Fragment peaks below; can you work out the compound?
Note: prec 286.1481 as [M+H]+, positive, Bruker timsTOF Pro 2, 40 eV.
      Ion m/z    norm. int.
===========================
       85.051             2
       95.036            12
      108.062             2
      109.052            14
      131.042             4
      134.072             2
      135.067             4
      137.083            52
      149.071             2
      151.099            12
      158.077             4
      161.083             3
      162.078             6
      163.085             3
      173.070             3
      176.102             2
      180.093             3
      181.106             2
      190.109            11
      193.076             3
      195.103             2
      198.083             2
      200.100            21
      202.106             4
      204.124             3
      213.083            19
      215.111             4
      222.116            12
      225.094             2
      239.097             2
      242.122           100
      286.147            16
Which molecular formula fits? C12H17F2N5O. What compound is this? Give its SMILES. CCCc1cc(N(CCO)CC(F)F)n2ncnc2n1.
